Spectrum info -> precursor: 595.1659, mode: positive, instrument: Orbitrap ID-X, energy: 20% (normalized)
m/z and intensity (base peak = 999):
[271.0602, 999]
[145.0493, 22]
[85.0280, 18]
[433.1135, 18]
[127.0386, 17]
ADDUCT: [M+H]+
FORMULA: C27H30O15
SMILES: c1c(-c2ccccc2)oc2cc(OC3OC(COC4OC(CO)C(O)C(O)C4O)C(O)C(O)C3O)c(O)c(O)c2c1=O
NAME: Oroxin B
